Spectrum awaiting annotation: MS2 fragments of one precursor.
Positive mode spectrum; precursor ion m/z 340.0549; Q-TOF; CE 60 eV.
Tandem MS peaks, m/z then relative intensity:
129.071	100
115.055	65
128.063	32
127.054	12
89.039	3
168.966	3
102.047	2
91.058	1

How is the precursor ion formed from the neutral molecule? [M+H]+
Formula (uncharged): C15H18BrNO3
Exam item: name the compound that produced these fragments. 3-hydroxy-N-[(1r,3r)-3-(4-bromophenyl)cyclobutyl]oxolane-3-carboxamide
Suggested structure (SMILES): O=C(NC1CC(c2ccc(Br)cc2)C1)C1(O)CCOC1
